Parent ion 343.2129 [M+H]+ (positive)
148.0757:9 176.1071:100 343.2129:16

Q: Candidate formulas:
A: C19H26N4O2 (+0.1 ppm), C11H28ClFN8O (-0.7 ppm), C12H26N10S (-1.9 ppm), C16H30ClF3N2 (+1.9 ppm), C11H30N6O4S (+2.0 ppm); 18 CHNOPSFCl formulas within 5 ppm
Q: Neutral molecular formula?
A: C19H26N4O2
Q: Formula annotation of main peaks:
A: 176.1071 C11H14NO+; 148.0757 C9H10NO+
Q: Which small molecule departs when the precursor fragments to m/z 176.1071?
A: C8H13N3O
Q: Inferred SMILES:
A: CCN(CC)c1ccc(C(=O)N2CCC(c3cc(N)on3)CC2)cc1
Q: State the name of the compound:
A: 3-{1-[4-(DIETHYLAMINO)BENZOYL]PIPERIDIN-4-YL}-1,2-OXAZOL-5-AMINE
Q: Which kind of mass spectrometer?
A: Orbitrap ID-X
Q: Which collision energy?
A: NCE 30
